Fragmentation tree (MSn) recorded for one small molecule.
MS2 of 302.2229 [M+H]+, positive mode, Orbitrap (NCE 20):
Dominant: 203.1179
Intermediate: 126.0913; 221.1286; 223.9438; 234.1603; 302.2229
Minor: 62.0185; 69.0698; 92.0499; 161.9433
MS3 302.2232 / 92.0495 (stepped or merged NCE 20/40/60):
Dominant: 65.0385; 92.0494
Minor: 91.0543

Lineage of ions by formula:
C18H28N3O+, minus C12H22N2O gives C6H6N+
What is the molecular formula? C18H27N3O. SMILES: CN(C(=O)N1CCC(Cc2cccnc2)CC1)C1CCCC1.
